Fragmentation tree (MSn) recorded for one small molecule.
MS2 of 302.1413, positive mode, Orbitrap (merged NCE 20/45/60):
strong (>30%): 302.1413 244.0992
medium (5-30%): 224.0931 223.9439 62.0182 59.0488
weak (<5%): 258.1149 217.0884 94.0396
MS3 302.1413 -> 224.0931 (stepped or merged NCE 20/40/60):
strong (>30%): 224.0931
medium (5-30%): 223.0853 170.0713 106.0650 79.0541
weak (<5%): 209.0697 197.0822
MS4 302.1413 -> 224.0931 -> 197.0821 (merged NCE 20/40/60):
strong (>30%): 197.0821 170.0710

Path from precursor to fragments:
C15H17FN5O+ -(C3H7FO)-> C12H10N5+ -(CHN)-> C11H9N4+
How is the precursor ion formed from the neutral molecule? [M+H]+
Provide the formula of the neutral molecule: C15H16FN5O
Give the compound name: N-(5-fluoro-2-methylphenyl)-9-(2-methoxyethyl)-9H-purin-6-amine
Assigned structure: COCCn1cnc2c(Nc3cc(F)ccc3C)ncnc21
